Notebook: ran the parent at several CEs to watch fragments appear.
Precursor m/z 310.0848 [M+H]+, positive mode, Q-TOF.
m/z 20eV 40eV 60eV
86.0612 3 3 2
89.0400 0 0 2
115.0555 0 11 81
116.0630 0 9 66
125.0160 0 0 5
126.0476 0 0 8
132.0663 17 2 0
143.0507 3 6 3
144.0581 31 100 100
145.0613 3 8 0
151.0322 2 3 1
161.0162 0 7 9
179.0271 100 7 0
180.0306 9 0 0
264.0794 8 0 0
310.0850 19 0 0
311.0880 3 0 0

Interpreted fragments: 179.0271 C10H8ClO+; 132.0663 C5H10NO3+; 116.0630 C9H8+; 115.0555 C9H7+
Elemental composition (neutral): C15H16ClNO4
Structure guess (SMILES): O=C(O)C1CN(C(=O)C2CC2c2ccccc2Cl)CCO1
Title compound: 4-[2-(2-chlorophenyl)cyclopropanecarbonyl]morpholine-2-carboxylic acid
